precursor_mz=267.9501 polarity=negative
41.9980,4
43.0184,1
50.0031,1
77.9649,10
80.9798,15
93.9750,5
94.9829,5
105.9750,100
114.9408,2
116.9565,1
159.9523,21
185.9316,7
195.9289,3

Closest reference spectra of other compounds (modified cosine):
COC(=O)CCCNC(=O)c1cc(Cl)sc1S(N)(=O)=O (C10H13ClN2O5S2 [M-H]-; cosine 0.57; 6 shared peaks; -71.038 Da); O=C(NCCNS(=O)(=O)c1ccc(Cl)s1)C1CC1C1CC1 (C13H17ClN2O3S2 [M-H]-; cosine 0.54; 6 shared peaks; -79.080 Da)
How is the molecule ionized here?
[M-H]-
Give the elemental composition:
C7H8ClNO4S2
Which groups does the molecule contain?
sulfonamide; carbamate; thiophene; aryl chloride
Canonical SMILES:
CCOC(=O)NS(=O)(=O)c1ccc(Cl)s1
Instrument:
Orbitrap ID-X
Which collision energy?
NCE 60
